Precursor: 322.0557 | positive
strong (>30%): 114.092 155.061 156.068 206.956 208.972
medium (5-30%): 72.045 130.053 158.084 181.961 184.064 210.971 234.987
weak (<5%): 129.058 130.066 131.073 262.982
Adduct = [M+H]+
Formula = C14H16BrN3O
Fragments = 234.987 C10H8BrN2+, 208.972 C8H6BrN2+, 206.956 C8H4BrN2+, 156.068 C10H8N2+, 155.061 C10H7N2+, 130.053 C8H6N2+, 114.092 C6H12NO+, 72.045 C3H6NO+
Name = 1-(4-bromo-2-cyanophenyl)-N-propylazetidine-3-carboxamide
Smiles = CCCNC(=O)C1CN(c2ccc(Br)cc2C#N)C1
Instrument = Bruker timsTOF Pro 2
Collision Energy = 40 eV
Ccs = 170.7
